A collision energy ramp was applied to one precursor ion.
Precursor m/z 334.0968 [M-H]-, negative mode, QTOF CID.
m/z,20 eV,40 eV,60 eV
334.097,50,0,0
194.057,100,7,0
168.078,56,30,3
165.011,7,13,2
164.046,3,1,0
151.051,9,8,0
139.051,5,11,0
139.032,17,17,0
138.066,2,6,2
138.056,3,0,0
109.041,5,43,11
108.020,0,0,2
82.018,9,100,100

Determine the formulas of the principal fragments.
194.057 C8H8N3O3-, 168.078 C7H10N3O2-, 165.011 C9H6ClO-, 139.051 C6H7N2O2-, 139.032 C8H8Cl-, 109.041 C5H5N2O-
Write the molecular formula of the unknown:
C16H18ClN3O3
Deduced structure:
Cc1cccc(CC(=O)NC2COCC2Oc2cn[nH]c2)c1Cl
